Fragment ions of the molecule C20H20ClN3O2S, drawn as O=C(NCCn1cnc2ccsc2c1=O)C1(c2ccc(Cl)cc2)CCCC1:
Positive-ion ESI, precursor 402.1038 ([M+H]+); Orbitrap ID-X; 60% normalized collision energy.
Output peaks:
44.0494 18
67.0539 12
72.0441 100
125.0150 66
138.0913 4
153.0114 4
179.0272 11
179.0621 42
250.0993 52
